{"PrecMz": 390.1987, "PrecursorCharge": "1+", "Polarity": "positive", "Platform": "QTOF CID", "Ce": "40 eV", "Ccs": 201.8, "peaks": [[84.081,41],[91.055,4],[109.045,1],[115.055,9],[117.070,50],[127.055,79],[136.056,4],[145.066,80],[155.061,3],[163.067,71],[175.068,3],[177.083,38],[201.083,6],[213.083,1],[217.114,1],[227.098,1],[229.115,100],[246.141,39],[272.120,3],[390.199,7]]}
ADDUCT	[M+H]+
FORMULA	C24H24FN3O
SMILES	O=C(C1CC1c1ccccc1)N1CCCCC1c1nc(-c2cccc(F)c2)c[nH]1
NAME	2-[4-(3-fluorophenyl)-1H-imidazol-2-yl]-1-[(1S,2S)-2-phenylcyclopropanecarbonyl]piperidine
